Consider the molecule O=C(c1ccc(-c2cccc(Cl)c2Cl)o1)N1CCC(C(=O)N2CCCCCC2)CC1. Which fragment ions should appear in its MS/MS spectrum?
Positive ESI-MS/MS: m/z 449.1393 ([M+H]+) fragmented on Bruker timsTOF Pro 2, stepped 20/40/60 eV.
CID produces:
- medium: 126.092 [C7H12NO+]	322.039 [C16H14Cl2NO2+]	350.034 [C17H14Cl2NO3+]
- large: 100.112 [C6H14N+]	182.977 [C9H5Cl2+]	194.155 [C12H20NO+]	237.160 [C13H21N2O2+]	238.967 [C11H5Cl2O2+]	449.140 [C23H27Cl2N2O3+]
CCS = 203.3
